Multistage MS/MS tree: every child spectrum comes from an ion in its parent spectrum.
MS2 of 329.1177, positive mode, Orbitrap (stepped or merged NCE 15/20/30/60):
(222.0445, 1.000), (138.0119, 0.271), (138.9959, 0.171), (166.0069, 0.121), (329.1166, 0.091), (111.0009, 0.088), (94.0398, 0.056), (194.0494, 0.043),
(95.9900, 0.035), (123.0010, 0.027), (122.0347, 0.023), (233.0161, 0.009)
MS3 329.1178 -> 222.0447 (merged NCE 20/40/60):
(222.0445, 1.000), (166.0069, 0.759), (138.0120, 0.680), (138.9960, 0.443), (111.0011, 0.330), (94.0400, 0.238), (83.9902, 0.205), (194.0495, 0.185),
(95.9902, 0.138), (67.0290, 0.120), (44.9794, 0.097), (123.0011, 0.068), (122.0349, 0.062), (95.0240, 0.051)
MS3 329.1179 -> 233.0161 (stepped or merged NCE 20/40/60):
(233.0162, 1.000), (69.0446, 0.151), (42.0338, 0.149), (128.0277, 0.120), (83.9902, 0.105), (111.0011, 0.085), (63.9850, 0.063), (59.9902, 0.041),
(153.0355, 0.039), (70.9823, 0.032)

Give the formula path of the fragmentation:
C15H17N6OS+ -(C7H9N)-> C8H8N5OS+
1. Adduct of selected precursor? [M+H]+
2. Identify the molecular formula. C15H16N6OS
3. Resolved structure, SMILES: CCn1nnc2c(SCC(=O)N(C)c3ccccc3)ncnc21
